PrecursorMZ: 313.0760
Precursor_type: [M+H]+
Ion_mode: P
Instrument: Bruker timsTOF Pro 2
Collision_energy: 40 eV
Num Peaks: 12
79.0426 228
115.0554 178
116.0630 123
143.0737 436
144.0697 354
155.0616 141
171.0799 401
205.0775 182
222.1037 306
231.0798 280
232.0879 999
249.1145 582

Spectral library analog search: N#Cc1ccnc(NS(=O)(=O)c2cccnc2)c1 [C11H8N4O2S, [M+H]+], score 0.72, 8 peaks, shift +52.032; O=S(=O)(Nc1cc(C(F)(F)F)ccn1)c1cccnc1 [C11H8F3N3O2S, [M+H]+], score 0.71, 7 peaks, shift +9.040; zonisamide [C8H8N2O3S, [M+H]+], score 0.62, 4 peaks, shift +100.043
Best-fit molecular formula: C15H12N4O2S
For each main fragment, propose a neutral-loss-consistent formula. 155.0616 C10H7N2+, 79.0426 C5H5N+
Top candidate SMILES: c1cncc(S(=O)(=O)Nc2ccc(-c3ccccc3)nn2)c1
